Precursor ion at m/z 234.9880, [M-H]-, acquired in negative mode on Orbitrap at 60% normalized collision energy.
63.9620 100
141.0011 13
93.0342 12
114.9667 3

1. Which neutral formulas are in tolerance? C4H11ClFN2O2PS (+0.6 ppm), C8H6F2O4S (-0.9 ppm), C6H9ClN4S2 (-1.9 ppm), C8H10Cl2N2S (+4.7 ppm); 14 CHNOPSFCl formulas within 5 ppm
2. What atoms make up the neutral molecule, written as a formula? C8H6F2O4S
3. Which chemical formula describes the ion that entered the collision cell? C8H5F2O4S-
4. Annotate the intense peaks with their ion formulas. 141.0011 C6H5O2S-, 114.9667 CHF2O2S-, 93.0342 C6H5O-, 63.9620 O2S-
5. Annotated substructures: carboxylic acid, sulfone, benzene ring
6. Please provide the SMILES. c1cccc(C(=O)O)c1S(=O)(=O)C(F)F
